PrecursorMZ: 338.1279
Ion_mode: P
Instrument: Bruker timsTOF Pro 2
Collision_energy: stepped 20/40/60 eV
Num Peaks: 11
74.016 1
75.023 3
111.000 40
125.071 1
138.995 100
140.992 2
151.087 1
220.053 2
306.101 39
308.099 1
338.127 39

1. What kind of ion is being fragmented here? [M+H]+
2. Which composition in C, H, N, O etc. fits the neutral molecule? C16H20ClN3O3
3. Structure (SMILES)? COCCN1C(=O)NC2CN(C(=O)c3ccc(Cl)cc3)CCC21
